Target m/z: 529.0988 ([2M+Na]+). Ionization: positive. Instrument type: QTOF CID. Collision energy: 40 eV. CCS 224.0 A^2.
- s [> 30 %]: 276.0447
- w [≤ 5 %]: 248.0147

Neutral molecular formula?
C12H9F2NO3
